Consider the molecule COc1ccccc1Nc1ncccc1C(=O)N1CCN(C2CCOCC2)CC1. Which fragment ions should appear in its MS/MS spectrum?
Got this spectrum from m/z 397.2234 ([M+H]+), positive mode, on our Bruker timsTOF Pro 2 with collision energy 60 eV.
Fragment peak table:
Big peaks: 184.064 [C11H8N2O+], 212.059 [C12H8N2O2+]
Mid-size peaks: 155.061 [C10H7N2+], 156.069 [C10H8N2+], 227.082 [C13H11N2O2+]
Small peaks: 183.056 [C11H7N2O+]
